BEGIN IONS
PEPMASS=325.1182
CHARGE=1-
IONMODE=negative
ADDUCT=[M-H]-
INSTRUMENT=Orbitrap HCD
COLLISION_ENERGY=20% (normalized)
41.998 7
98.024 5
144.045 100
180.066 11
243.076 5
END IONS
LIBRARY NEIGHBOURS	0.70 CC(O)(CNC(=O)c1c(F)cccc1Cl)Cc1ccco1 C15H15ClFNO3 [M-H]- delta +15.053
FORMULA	C18H18N2O4
PRECURSOR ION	C18H17N2O4-
FRAGMENTS	180.066 C9H10NO3-; 144.045 C9H6NO-; 41.998 CNO-
SMILES	c1ccoc1CC(C)(O)CNC(=O)c1cc(-c2ccccc2)on1
